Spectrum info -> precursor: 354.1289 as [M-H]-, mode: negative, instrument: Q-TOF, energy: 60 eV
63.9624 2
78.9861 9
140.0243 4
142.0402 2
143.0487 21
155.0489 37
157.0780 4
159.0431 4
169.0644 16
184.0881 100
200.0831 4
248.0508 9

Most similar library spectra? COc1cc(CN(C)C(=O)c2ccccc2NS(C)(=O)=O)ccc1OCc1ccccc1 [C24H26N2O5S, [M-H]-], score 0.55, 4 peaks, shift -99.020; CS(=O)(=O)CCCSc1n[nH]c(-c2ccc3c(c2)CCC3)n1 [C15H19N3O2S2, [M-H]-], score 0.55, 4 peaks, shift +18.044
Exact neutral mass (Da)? 355.1354
Which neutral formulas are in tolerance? C19H21N3O2S (+2.1 ppm), C21H19F2NO2 (-6.2 ppm), C21H22ClNO2 (+6.4 ppm), C24H21NS (-9.3 ppm); 71 CHNOPSFCl formulas within 10 ppm
Q: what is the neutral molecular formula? C19H21N3O2S
What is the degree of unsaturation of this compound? 11
Which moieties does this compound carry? sulfone, benzene ring, pyrimidine
Q: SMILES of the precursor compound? CCC(Cc1ccccc1)Nc1ncnc2ccc(S(C)(=O)=O)cc12
